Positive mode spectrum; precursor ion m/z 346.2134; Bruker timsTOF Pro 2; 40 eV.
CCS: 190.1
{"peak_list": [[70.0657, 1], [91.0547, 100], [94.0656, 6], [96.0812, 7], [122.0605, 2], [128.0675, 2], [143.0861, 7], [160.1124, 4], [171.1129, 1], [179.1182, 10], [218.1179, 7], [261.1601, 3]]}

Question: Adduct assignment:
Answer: [M+H]+
Question: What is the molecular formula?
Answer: C19H27N3O3
Question: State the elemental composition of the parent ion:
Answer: C19H28N3O3+
Question: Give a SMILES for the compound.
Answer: O=C(COCc1ccccc1)NC1CCN(CC(=O)NC2CC2)CC1
